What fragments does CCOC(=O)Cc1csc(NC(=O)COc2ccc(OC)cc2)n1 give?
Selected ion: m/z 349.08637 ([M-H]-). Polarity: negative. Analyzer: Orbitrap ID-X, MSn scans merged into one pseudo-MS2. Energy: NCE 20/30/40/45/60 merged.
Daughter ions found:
108.02155 100
349.08633 68
137.98908 36
184.03013 14
57.97549 9
139.98117 8
123.04443 7
114.00198 7
69.98821 7
205.06145 7
185.03832 7
276.05597 7
186.02264 6
291.07991 6
178.99098 5
